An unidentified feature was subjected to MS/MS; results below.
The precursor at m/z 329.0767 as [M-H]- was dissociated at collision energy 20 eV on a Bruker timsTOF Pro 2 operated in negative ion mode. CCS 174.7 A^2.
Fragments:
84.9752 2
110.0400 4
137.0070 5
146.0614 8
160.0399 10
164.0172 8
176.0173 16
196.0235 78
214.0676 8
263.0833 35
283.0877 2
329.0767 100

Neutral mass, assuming [M-H]-: 329.0767 + 1.0073 = 330.0840 Da.
Elemental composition C17H15FN2O2S (+0.5 ppm, RDBE 11), picked from 83 formulas within 10 ppm.
Given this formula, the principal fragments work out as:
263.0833 C16H11N2O2-, loss of CH3FS
196.0235 C9H7FNOS-, loss of C8H7NO
176.0173 C9H6NOS-, loss of C8H8FNO
164.0172 C8H6NOS-, loss of C9H8FNO
160.0399 C9H6NO2-, loss of C8H8FNS
146.0614 C9H8NO-, loss of C8H6FNOS
110.0400 C6H5FN-, loss of C11H9NO2S
Fragmentation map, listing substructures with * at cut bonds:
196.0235 *SCC(*)C(=O)Nc1ccccc1F
176.0173 *CSCN(*)C(=O)c1ccccc1
164.0172 *SCN(*)C(=O)c1ccccc1
110.0400 *Nc1ccccc1F
The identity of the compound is O=C(Nc1ccccc1F)C1CSCN1C(=O)c1ccccc1, formula C17H15FN2O2S.
